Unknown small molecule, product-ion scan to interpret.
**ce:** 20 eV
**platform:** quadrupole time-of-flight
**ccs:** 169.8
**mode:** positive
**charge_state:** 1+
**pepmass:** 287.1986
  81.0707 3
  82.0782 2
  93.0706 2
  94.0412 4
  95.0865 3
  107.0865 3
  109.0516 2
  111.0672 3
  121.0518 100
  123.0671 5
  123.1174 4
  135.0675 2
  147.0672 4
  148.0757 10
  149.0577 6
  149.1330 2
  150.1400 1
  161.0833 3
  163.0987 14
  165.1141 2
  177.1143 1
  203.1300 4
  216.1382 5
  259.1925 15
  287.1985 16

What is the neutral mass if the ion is [M+H]+? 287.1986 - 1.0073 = 286.1913 Da.
For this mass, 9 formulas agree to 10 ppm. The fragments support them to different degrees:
C12H23FN6O -1.4 ppm, 20%
C15H22N6 +2.5 ppm, 96%
C14H26N2O4 +7.2 ppm, 15%
C12H26N6S -9.2 ppm, 13%
Looks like C15H22N6 is the answer: fragments fit, +2.5 ppm, RDBE 8.
Subformula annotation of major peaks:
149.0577 C5H5N6+, loss of C10H18
123.1174 C9H15+, loss of C6H8N6
107.0865 C8H11+, loss of C7H12N6
95.0865 C7H11+, loss of C8H12N6
Candidate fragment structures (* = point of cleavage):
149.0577 *CN(*)c1nccn2nnnc12
95.0865 *CC1(*)CCCCC1
Record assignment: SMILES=n1nc2c(N3CC4(CCCCC4)C3C(C)C)nccn2n1; formula=C15H22N6
